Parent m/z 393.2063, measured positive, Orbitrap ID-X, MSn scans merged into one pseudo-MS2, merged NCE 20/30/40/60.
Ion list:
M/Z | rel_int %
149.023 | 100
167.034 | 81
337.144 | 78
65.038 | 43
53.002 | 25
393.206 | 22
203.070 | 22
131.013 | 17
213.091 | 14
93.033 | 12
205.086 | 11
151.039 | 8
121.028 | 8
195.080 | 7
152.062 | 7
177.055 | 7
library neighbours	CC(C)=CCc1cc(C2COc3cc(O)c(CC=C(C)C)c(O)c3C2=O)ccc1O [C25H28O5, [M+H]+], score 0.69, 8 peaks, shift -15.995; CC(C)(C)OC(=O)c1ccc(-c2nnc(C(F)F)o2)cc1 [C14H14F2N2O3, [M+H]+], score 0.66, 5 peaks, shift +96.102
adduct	[M+H]+
candidate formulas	C17H30ClFN4O3 (-0.1 ppm), C25H28O4 (+0.7 ppm), C17H29F5O4 (+1.1 ppm), C12H27F3N6O5 (-1.2 ppm); 39 CHNOPSFCl formulas within 5 ppm
formula	C25H28O4
fragments	337.144 C21H21O4+, 213.091 C14H13O2+, 203.070 C12H11O3+, 149.023 C8H5O3+, 131.013 C8H3O2+, 93.033 C6H5O+, 65.038 C5H5+, 53.002 C3HO+
neutral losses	C4H8 (butene) to 337.144
class	Phenylpropanoids and polyketides > Flavonoids
np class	Shikimates and Phenylpropanoids / Flavonoids
smiles	CC(C)=CCc1cc(C2CC(=O)c3ccc(O)c(CC=C(C)C)c3O2)ccc1O
name	Glabrol
